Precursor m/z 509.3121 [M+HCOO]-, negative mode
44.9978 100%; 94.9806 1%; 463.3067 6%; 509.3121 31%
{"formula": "C27H44O6", "neutral_losses": "CH2O2 (formic acid from the adduct) to 463.3067", "np_class": "Terpenoids > Steroids > Ecdysteroids", "smiles": "CC(C)CCC(O)C(C)(O)C1CCC2(O)C3=CC(=O)C4CC(O)C(O)CC4(C)C3CCC12C", "name": "Ponasterone A", "instrument": "Orbitrap ID-X", "collision_energy": "20% (normalized)"}
